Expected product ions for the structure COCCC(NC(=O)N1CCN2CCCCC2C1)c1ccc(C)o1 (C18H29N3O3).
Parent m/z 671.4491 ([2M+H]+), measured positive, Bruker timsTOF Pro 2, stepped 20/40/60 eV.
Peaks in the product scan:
(141.1382, 1000) C8H17N2+, (283.1074, 292), (153.0920, 254), (151.0761, 217), (123.0800, 164) C8H11O+, (121.0645, 151) C8H9O+, (208.0958, 40) C11H14NO3+
CCS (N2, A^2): 259.9
